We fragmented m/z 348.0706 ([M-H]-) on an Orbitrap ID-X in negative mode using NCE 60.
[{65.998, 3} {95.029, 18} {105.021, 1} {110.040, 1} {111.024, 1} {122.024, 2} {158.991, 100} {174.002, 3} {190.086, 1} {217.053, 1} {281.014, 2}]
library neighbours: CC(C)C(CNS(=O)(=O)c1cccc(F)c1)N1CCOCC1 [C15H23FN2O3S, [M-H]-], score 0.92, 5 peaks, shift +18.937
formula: C17H16FNO4S
smiles: O=S(=O)(Nc1ccc2c(c1)OC1(CCCC1)O2)c1ccc(F)cc1
name: 4-fluoro-N-(spiro[1,3-benzodioxole-2,1'-cyclopentan]-5-yl)benzenesulfonamide
